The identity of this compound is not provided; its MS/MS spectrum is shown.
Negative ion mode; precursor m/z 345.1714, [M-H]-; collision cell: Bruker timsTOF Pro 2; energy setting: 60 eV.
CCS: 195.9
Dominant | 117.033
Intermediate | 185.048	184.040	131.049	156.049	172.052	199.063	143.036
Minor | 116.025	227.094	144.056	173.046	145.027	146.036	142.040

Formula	C21H22N4O
Name	N-cyclopropyl-N-[3-(2-methylphenyl)cyclobutyl]-1H-pyrazolo[4,3-b]pyridine-6-carboxamide
Smiles	Cc1ccccc1C1CC(N(C(=O)c2cnc3cn[nH]c3c2)C2CC2)C1
